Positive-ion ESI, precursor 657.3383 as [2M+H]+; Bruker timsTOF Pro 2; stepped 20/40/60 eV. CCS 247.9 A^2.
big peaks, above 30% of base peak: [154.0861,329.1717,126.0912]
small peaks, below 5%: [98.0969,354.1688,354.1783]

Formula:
C16H20N6O2
Peak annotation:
329.1717 C16H21N6O2+; 154.0861 C8H12NO2+; 126.0912 C7H12NO+
Elucidated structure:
Cn1nnnc1-c1cccc(NC(=O)CN2CCCCCC2=O)c1
Annotated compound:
N-[3-(1-methyl-1H-1,2,3,4-tetrazol-5-yl)phenyl]-2-(2-oxoazepan-1-yl)acetamide
